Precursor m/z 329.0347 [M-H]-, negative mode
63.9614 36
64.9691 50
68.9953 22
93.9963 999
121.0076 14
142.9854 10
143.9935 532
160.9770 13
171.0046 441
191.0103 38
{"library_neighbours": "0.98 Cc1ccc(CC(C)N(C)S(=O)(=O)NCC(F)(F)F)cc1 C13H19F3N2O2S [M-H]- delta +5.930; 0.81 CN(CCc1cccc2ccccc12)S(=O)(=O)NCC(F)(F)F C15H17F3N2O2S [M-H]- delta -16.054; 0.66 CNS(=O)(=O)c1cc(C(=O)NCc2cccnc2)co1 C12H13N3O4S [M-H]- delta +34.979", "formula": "C11H14ClF3N2O2S", "fragments": "171.0046 C3H5F2N2O2S-, 143.9935 C2H4F2NO2S-, 93.9963 CH4NO2S-", "smiles": "CN(CCc1ccc(Cl)cc1)S(=O)(=O)NCC(F)(F)F", "instrument": "Bruker timsTOF Pro 2", "collision_energy": "40 eV", "ccs": "177.7"}
